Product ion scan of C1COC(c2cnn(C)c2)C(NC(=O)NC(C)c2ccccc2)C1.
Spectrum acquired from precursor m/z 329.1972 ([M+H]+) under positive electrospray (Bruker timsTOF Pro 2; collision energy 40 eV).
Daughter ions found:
83.061;8
95.061;60
105.071;19
109.077;11
137.072;23
164.119;12
165.103;100
CCS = 179.9
